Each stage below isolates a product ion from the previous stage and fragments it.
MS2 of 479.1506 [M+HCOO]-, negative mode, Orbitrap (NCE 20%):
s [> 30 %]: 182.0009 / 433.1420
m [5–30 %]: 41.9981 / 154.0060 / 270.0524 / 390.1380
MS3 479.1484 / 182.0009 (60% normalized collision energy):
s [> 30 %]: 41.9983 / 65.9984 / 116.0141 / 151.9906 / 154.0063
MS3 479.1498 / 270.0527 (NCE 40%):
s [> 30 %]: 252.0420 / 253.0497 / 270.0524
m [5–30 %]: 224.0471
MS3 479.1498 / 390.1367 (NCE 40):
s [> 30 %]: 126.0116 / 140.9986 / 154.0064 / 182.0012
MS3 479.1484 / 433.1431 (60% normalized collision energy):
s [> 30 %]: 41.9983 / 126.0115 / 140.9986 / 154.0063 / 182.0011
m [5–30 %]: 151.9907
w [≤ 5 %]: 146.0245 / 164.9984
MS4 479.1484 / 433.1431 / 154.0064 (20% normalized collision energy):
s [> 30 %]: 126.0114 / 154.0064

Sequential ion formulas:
C22H25ClFN4O5-, minus C2H3NO3 gives C20H22ClFN3O2-
C22H25ClFN4O5-, minus CH2O2 gives C21H23ClFN4O3-, minus C14H18FN3O2 gives C7H5ClNO-
Neutral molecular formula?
C21H24ClFN4O3
Can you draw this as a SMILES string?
CC1CN(Cc2ccc(F)cc2)CCN1C(=O)COc1ccc(Cl)cc1NC(N)=O
